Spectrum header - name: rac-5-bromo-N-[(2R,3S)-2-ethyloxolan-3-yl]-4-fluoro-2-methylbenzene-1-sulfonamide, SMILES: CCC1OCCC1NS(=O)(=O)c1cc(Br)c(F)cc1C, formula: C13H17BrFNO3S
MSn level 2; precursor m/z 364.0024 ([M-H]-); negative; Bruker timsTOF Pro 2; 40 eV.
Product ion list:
78.9199(74%); 178.0531(13%); 186.9568(26%); 202.9482(5%); 250.9185(39%);
265.9287(26%); 364.0026(100%)
CCS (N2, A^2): 168.5
